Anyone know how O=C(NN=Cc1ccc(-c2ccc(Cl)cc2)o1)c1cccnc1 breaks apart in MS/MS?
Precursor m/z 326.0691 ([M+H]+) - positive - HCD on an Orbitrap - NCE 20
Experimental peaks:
30-100%: 106.029 [C6H4NO+]	326.069 [C17H13ClN3O2+]
5-30%: 80.049 [C5H6N+]	148.050 [C7H6N3O+]	204.021 [C11H7ClNO+]
0-5%: 123.055 [C6H7N2O+]	138.995	149.015 [C9H6Cl+]
